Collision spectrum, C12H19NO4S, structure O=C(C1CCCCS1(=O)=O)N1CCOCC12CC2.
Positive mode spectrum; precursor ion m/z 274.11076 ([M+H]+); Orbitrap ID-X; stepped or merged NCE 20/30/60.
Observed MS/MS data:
mz,intensity,formula
41.03852,7,C3H5+
42.03376,9,C2H4N+
45.03342,8,C2H5O+
55.01770,6,C3H3O+
62.98972,5,CH3OS+
67.05405,26,C5H7+
68.04930,22,C4H6N+
69.06971,9,C5H9+
77.00538,5,C2H5OS+
85.01049,14,C4H5S+
86.05988,10,C4H8NO+
96.08065,23,C6H10N+
99.04388,5,C5H7O2+
114.09127,85,C6H12NO+
179.03726,15,
204.06895,46,C8H14NO3S+
205.05296,35,C8H13O4S+
274.11100,100,C12H20NO4S+
